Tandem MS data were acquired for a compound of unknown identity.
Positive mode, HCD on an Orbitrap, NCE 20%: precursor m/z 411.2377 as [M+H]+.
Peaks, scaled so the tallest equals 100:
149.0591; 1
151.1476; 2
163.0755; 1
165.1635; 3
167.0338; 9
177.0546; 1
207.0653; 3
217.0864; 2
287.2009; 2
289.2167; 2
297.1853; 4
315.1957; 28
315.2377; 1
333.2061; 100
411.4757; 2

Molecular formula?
C22H34O7
Class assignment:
Fatty alcohols
Structure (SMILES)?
CC(=O)OC(CCCCCCCCCC(C)O)Cc1cc(O)cc(O)c1C(=O)O
Name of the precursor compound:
2-[(2R,12S)-2-acetyloxy-12-hydroxytridecyl]-4,6-dihydroxybenzoic acid
